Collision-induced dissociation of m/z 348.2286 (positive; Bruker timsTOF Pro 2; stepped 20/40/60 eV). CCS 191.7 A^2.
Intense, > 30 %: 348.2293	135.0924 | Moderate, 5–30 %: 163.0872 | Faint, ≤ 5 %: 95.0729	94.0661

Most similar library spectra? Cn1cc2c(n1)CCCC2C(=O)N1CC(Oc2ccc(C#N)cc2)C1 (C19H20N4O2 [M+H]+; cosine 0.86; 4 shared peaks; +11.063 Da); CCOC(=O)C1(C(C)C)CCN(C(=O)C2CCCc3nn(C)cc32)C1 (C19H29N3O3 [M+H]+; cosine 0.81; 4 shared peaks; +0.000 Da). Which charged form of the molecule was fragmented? [M+H]+. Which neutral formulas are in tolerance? C12H29N9OS (-0.7 ppm), C19H29N3O3 (+1.2 ppm), C16H30F5NO (-9.9 ppm); 19 CHNOPSFCl formulas within 10 ppm. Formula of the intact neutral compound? C19H29N3O3. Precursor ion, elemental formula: C19H30N3O3+. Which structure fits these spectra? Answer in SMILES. COC(=O)CC1(CNC(=O)C2CCCc3nn(C)cc32)CCCCC1.
